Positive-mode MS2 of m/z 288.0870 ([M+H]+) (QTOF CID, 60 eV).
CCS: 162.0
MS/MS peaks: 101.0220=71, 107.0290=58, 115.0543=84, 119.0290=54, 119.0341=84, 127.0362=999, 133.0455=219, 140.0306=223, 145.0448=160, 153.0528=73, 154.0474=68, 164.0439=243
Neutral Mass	287.0792
Precursor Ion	C13H16F2NO2S+
Fragments	164.0439 C10H6F2+; 140.0306 C7H4F2N+; 127.0362 C7H5F2+
Formula	C13H15F2NO2S
Rdbe	6
Smiles	CSCC(=O)NC1CCOC1c1ccc(F)c(F)c1
